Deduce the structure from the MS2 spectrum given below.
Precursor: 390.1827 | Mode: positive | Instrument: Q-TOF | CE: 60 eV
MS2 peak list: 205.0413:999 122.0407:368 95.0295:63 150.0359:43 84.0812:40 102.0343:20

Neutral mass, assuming [M+H]+: 390.1827 - 1.0073 = 389.1754 Da.
formula_candidates=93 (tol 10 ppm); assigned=C20H24FN3O4; error=+0.9 ppm; rdbe=10
Proposed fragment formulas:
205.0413 C10H6FN2O2+, loss of C10H19NO2
95.0295 C6H4F+, loss of C14H21N3O4
84.0812 C5H10N+, loss of C15H15FN2O4; tetrahydropyridinium (piperidine type)
We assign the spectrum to 1-(2-fluorophenyl)-3-{4-[(oxolan-2-yl)methoxy]piperidine-1-carbonyl}-1H-pyrazol-4-ol, formula C20H24FN3O4, SMILES C1CC(OCC2CCCO2)CCN1C(=O)c1nn(-c2ccccc2F)cc1O.
